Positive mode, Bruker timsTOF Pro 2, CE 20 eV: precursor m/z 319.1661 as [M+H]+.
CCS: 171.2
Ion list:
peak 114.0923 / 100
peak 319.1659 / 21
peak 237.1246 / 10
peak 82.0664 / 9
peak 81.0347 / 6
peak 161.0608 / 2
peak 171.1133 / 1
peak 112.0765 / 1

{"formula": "C17H22N2O4", "smiles": "COC1CC(C(=O)N(Cc2ccco2)Cc2ccco2)N(C)C1"}
